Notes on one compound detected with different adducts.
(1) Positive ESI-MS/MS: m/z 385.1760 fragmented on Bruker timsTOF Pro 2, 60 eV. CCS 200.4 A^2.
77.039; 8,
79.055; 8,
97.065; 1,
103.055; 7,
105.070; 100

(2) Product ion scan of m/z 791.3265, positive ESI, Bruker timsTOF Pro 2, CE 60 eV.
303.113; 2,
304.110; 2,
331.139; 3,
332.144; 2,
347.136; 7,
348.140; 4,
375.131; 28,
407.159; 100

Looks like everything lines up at 384.1687 from 385.1760 as [M+H]+; 384.1686 from 791.3265 as [2M+Na]+ neutral.
FORMULA	C21H24N2O5
FRAGMENTS	from the [2M+Na]+ precursor, 407.159 C21H24N2NaO5+; 347.136 C19H20N2NaO3+
SMILES	COC1(CNC(=O)c2cccn(Cc3cccc(C)c3)c2=O)CC(C(=O)O)C1
